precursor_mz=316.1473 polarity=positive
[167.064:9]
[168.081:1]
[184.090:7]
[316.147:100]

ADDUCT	[M+H]+
NEUTRAL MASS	315.1405
CANDIDATE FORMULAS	C15H23FNO3P (+0.2 ppm), C9H25N5O3S2 (+0.5 ppm), C17H21N3OS (-1.6 ppm), C12H21F4N3S (+2.5 ppm), C9H20ClF2N7O (+4.5 ppm); 15 CHNOPSFCl formulas within 5 ppm
FORMULA	C17H21N3OS
RDBE	9
SMILES	Cc1cccc(CC(=O)NCC2CCCN2c2nccs2)c1
INSTRUMENT	Orbitrap ID-X
COLLISION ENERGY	NCE 20%
